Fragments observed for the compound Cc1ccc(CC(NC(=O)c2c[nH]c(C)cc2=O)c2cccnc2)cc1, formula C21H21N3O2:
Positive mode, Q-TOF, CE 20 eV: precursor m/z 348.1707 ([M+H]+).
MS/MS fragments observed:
> 30 %: [153.0669, 196.1130]
5–30 %: [136.0401, 348.1721]
≤ 5 %: [179.0865]
